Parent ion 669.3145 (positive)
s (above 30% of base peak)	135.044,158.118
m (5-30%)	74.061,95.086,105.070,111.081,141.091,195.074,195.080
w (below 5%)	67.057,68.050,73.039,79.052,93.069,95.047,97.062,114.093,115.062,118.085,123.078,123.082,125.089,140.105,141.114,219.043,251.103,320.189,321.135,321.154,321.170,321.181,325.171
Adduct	[2M+H]+
Neutral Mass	334.1529
Formula	C17H22N2O5
Precursor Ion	C34H45N4O10+
Fragments	158.118 C8H16NO2+, 141.091 C8H13O2+, 135.044 C8H7O2+, 95.086 C7H11+, 74.061 C3H8NO+
Smiles	N(C(=O)NCc1ccc2c(c1)OCO2)C1CCOC2(CCOC2)C1
Instrument	Bruker timsTOF Pro 2
Collision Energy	60 eV
Ccs	255.2
